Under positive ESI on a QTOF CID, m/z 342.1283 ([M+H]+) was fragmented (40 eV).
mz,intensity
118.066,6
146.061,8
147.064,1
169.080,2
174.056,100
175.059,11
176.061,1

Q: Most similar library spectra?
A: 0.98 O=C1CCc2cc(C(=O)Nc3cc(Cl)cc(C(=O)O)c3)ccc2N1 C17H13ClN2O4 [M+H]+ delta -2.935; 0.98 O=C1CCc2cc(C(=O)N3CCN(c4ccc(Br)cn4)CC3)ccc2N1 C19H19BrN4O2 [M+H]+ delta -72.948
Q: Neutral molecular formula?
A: C18H19N3O2S
Q: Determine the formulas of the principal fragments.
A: 174.056 C10H8NO2+; 146.061 C9H8NO+; 118.066 C8H8N+
Q: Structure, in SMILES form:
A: CC1CCc2nc(NC(=O)c3ccc4c(c3)CCC(=O)N4)sc2C1
